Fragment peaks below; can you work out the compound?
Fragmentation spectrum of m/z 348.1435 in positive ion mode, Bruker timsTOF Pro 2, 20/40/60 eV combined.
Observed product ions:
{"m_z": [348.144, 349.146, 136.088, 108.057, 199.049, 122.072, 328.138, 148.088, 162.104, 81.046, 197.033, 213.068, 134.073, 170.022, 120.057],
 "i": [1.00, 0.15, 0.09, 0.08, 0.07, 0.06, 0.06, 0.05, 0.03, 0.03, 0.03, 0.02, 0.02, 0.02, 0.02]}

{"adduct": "[M+H]+", "formula": "C17H16F3N5", "smiles": "N#Cc1ccc(N2CCCN(c3cccnn3)CC2)cc1C(F)(F)F"}
